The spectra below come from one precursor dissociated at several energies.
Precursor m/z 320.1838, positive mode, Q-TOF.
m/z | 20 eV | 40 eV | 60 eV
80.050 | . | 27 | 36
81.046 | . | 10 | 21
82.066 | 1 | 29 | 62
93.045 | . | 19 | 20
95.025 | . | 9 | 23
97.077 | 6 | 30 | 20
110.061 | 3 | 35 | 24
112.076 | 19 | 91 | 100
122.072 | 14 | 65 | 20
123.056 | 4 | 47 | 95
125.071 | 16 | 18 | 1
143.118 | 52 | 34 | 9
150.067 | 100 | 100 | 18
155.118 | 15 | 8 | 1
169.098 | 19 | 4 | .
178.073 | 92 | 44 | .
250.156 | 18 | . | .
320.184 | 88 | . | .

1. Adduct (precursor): [M+H]+
2. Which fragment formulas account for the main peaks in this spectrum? 250.156 C13H20N3O2+, 178.073 C7H8N5O+, 169.098 C8H13N2O2+, 155.118 C8H15N2O+, 143.118 C7H15N2O+, 125.071 C6H9N2O+, 123.056 C6H7N2O+, 112.076 C6H10NO+
3. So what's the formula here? C14H21N7O2
4. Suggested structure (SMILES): CC1=C(C(=O)N2CC3OCCN(C)C3C2)Cn2nnnc2N1C
